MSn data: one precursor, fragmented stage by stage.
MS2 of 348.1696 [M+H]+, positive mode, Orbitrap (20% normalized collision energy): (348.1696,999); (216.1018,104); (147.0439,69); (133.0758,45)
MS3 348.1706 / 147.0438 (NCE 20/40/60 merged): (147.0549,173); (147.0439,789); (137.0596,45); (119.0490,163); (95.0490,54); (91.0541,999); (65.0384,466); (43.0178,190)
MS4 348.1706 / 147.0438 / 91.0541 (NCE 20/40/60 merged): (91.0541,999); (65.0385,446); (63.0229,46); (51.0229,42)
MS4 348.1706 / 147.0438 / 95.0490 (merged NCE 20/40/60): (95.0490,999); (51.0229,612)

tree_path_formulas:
C21H22N3O2+, minus C12H15N3 gives C9H7O2+, minus C2O2 gives C7H7+
C21H22N3O2+, minus C12H15N3 gives C9H7O2+, minus C3O gives C6H7O+
{"formula": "C21H21N3O2", "smiles": "CC(=O)c1ccc(C(=O)N2CCC(n3c(C)nc4ccccc43)C2)cc1"}
